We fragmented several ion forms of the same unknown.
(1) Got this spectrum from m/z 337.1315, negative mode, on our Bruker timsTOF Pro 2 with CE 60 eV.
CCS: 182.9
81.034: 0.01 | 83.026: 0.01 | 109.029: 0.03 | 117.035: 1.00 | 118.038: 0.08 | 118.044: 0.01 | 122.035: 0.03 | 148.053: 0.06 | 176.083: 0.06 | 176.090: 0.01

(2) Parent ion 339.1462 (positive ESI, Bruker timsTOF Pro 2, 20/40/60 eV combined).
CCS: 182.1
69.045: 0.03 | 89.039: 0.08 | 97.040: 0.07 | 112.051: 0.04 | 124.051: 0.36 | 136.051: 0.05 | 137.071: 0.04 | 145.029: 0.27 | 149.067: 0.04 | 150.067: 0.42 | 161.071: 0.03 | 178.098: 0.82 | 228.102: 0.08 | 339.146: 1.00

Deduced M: 338.1388 from 337.1315 as [M-H]-, 338.1389 from 339.1462 as [M+H]+.
formula	C18H18N4O3
fragments	from the [M+H]+ precursor, 228.102 C14H14NO2+; 178.098 C9H12N3O+; 150.067 C7H8N3O+; 145.029 C9H5O2+; 124.051 C5H6N3O+
smiles	O=C(NC1CCCN(c2ncc[nH]c2=O)C1)c1cc2ccccc2o1
